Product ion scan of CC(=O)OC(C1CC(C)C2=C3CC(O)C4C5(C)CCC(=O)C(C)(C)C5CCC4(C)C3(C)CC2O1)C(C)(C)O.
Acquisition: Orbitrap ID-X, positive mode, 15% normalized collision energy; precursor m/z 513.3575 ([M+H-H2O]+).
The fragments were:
BEGIN PEAKS
MZ 205.159 INT 0.085 C14H21O+
MZ 337.251 INT 0.076 C24H33O+
MZ 339.268 INT 0.747 C24H35O+
MZ 381.278 INT 1.000 C26H37O2+
MZ 417.315 INT 0.120 C30H41O+
MZ 435.325 INT 0.515 C30H43O2+
MZ 495.346 INT 0.756 C32H47O4+
MZ 513.356 INT 0.286 C32H49O5+
END PEAKS
